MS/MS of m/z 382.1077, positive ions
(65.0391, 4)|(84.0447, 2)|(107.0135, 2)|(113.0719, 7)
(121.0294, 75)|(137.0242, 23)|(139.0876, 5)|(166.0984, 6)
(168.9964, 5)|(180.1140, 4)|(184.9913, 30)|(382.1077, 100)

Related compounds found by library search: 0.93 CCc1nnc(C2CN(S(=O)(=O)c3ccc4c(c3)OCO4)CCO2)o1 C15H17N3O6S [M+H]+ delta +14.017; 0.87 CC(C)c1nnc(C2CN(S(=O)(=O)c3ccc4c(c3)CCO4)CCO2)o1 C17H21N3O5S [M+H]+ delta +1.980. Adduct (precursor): [M+H]+. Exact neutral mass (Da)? 381.0995. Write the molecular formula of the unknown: C16H19N3O6S. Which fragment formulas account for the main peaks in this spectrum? 184.9913 C7H5O4S+, 121.0294 C7H5O2+, 113.0719 C5H9N2O+. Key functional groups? sulfonamide, benzene ring, morpholine. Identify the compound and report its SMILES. CC(C)c1nnc(C2CN(S(=O)(=O)c3ccc4c(c3)OCO4)CCO2)o1. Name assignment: 4-(1,3-dioxaindane-5-sulfonyl)-2-[5-(propan-2-yl)-1,3,4-oxadiazol-2-yl]morpholine. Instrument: Bruker timsTOF Pro 2. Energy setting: stepped 20/40/60 eV. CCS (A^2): 185.2.
